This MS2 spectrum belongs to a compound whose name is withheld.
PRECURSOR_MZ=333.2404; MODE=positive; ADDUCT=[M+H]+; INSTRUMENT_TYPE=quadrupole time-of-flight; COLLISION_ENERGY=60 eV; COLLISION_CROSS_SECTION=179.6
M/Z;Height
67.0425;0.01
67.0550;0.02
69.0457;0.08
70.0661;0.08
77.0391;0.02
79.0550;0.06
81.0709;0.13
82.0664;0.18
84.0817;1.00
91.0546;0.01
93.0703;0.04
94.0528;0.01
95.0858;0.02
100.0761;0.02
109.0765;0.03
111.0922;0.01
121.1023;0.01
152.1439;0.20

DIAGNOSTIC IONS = 70.0661 = pyrrolinium (proline/pyrrolidine immonium)
FORMULA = C17H28N6O
SMILES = Cn1nnnc1CN1CCCC1C(=O)N1CCCC1C1CCCC1
